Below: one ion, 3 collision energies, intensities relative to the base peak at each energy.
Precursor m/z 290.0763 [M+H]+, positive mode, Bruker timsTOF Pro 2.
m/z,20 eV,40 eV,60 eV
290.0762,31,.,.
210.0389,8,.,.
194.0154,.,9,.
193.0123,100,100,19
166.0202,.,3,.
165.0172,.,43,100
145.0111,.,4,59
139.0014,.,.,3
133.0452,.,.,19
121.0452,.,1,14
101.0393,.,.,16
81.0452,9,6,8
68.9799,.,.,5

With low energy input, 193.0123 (C10H6FOS+) is the prominent product ion; with high energy input, 165.0172 (C9H6FS+) is.
1. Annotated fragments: 193.0123 C10H6FOS+; 165.0172 C9H6FS+; 145.0111 C9H5S+
2. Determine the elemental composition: C14H12FN3OS
3. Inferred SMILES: Cc1c(C(=O)NCc2ncc[nH]2)sc2cccc(F)c12
